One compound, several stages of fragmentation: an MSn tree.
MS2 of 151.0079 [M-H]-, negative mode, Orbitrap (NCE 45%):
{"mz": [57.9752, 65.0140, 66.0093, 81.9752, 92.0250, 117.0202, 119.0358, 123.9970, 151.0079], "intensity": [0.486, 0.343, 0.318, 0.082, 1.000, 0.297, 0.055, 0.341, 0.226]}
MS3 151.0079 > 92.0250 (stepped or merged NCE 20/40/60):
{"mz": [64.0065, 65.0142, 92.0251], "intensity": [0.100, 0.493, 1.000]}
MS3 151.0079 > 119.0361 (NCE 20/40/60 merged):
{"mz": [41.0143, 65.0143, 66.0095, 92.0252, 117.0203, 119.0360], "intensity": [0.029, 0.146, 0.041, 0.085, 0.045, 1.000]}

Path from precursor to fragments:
C5H3N4S- -(CHNS)-> C4H2N3-
C5H3N4S- -(S)-> C5H3N4-
FORMULA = C5H4N4S
NAME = mercaptopurine
SMILES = Sc1ncnc2nc[nH]c12
